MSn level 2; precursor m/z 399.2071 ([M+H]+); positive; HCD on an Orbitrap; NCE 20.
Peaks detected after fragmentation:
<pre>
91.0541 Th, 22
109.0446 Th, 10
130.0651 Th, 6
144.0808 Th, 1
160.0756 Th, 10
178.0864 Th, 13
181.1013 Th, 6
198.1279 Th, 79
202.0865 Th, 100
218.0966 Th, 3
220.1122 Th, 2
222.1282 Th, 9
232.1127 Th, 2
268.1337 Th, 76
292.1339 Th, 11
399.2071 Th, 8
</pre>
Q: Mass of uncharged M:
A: 398.1994
Q: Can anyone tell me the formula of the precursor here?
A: C26H27N2O2+
Q: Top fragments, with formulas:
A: 268.1337 C17H18NO2+, 202.0865 C12H12NO2+, 198.1279 C14H16N+, 178.0864 C10H12NO2+, 91.0541 C7H7+
Q: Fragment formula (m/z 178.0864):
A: C10H12NO2+
Q: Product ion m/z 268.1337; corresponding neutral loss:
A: C9H9N
Q: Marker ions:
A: 130.0651 = indolylmethyl (quinolinium), 91.0541 = benzyl/tropylium
Q: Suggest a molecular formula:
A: C26H26N2O2
Q: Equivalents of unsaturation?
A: 15
Q: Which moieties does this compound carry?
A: ester, methoxy, tertiary amine, benzene ring, indole
Q: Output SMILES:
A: COC(=O)C(Cc1c[nH]c2ccccc12)N(Cc1ccccc1)Cc1ccccc1
Q: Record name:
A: TRPM8 antagonist 2
